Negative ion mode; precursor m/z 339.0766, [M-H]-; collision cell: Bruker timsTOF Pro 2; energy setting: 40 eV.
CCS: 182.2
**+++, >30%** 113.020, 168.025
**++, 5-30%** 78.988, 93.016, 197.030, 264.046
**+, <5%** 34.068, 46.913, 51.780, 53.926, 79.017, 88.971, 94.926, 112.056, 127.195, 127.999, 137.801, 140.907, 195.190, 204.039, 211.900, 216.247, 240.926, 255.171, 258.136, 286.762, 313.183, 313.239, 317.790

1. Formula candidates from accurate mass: C16H12F4N2O2 (+1.1 ppm), C13H14ClFN6O2 (-3.5 ppm), C8H13F5N4O5 (+9.6 ppm); 98 CHNOPSFCl formulas within 10 ppm
2. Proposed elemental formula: C16H12F4N2O2
3. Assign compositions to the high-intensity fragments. 113.020 C6H3F2-
4. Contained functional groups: amide, benzene ring, aryl fluoride
5. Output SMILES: CNC(=O)C(NC(=O)c1cc(F)cc(F)c1)c1ccc(F)c(F)c1
